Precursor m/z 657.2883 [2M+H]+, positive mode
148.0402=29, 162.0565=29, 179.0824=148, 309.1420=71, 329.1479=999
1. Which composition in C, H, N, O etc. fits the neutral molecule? C16H19F3N2O2
2. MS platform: Bruker timsTOF Pro 2
3. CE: stepped 20/40/60 eV
4. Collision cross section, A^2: 237.3
